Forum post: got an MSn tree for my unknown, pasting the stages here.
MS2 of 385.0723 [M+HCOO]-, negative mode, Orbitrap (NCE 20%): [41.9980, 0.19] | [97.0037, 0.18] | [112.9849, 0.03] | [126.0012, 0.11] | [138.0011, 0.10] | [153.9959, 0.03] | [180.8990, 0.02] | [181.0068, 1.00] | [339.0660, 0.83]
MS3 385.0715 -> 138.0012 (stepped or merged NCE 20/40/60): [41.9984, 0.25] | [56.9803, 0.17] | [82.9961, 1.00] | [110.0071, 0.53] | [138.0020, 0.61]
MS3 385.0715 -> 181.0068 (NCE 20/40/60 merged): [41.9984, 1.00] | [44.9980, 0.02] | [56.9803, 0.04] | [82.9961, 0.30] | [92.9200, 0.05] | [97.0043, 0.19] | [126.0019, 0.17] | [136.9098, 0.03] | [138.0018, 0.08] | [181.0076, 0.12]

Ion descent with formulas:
C16H13N6O4S- -(C10H9N5O3)-> C6H4NOS-
1. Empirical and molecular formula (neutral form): C15H12N6O2S
2. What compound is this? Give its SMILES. Cn1nnc2ccc(-c3noc(CNC(=O)c4cccs4)n3)cc21
